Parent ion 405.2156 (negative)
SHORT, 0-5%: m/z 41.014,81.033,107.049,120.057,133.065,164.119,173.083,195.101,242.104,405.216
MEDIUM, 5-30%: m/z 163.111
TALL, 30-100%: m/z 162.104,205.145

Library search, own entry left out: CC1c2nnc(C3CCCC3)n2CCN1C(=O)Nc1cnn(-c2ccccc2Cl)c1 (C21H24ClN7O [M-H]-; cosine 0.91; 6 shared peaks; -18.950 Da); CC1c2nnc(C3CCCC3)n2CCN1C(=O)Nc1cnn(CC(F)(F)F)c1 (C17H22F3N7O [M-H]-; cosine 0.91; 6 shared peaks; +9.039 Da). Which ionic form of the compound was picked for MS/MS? [M-H]-. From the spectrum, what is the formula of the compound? C21H26N8O. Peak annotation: 205.145 C11H17N4-; 164.119 C9H14N3-; 163.111 C9H13N3-; 162.104 C9H12N3-; 41.014 CHN2-. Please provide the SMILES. CC1c2nnc(C3CCCC3)n2CCN1C(=O)Nc1ccn(Cc2ccncc2)n1. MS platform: Orbitrap ID-X, MSn scans merged into one pseudo-MS2. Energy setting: NCE 20/30/40/60 merged.
